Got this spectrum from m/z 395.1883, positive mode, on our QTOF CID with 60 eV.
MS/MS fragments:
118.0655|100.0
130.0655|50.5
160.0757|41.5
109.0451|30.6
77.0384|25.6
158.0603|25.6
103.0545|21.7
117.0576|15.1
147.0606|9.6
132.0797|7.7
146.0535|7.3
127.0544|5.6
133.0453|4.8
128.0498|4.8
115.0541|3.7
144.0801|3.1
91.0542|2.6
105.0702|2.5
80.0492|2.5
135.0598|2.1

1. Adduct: [M+H]+
2. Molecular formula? C22H23FN4O2
3. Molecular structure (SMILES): c1ccccc1-n1nnc(C(=O)N2CCC(O)(Cc3cccc(F)c3)CC2)c1C
